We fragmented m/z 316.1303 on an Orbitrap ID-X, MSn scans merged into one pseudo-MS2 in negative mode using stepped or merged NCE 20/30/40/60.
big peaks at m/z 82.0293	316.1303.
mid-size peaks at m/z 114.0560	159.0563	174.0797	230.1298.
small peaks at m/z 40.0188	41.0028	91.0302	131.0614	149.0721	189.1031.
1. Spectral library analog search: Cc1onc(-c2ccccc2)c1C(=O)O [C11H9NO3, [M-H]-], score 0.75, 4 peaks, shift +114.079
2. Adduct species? [M-H]-
3. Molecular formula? C16H19N3O4
4. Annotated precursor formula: C16H18N3O4-
5. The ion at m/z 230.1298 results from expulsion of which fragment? C3H2O3
6. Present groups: carboxylic acid; amide; pyrrolidine
7. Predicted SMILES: Cc1cc(-n2c(C)cc(C(=O)N3CCCC3C(=O)O)c2C)no1
